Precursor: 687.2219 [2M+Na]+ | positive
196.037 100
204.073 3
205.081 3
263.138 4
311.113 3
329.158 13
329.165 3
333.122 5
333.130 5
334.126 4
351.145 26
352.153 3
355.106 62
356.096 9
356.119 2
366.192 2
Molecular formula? C20H16N2O3
Which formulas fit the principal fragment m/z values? 355.106 C20H16N2NaO3+, 196.037 C10H7NNaO2+
How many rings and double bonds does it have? 14
Name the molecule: 2-(quinoline-2-carbonyl)-1,2,3,4-tetrahydroisoquinoline-1-carboxylic acid
Canonical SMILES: O=C(O)C1c2ccccc2CCN1C(=O)c1ccc2ccccc2n1
Instrument: Bruker timsTOF Pro 2
Which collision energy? 40 eV
Collision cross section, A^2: 258.0
